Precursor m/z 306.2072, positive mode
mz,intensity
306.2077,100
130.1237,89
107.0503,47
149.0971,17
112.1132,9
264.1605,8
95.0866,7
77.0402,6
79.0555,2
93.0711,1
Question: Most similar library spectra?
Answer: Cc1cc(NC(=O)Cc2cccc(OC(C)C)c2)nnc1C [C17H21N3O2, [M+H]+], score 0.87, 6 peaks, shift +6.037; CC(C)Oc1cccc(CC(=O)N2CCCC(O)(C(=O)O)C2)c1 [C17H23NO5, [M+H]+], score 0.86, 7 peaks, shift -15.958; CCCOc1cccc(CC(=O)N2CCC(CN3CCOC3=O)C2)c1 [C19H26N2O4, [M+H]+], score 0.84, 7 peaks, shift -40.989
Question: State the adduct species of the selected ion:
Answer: [M+H]+
Question: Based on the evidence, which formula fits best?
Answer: C18H27NO3
Question: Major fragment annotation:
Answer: 149.0971 C10H13O+, 130.1237 C7H16NO+, 107.0503 C7H7O+
Question: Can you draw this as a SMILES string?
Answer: CC(C)Oc1cccc(CC(=O)N2CCC(CO)CC2C)c1
Question: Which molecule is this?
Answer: 1-[(2S,4S)-4-(hydroxymethyl)-2-methylpiperidin-1-yl]-2-[3-(propan-2-yloxy)phenyl]ethan-1-one
Question: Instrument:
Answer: Bruker timsTOF Pro 2
Question: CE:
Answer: stepped 20/40/60 eV
Question: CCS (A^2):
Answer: 181.8
